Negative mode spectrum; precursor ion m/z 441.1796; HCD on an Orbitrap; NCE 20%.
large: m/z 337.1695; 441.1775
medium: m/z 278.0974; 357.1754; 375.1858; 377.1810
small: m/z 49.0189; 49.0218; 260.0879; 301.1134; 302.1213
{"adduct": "[M-H]-", "formula": "C25H25F3N2O2", "precursor_ion": "C25H24F3N2O2-", "fragments": "260.0879 C18H11FN-", "smiles": "CC1Cc2c([nH]c3ccccc23)C(c2c(F)cc(C=CC(=O)O)cc2F)N1CC(C)(C)F"}
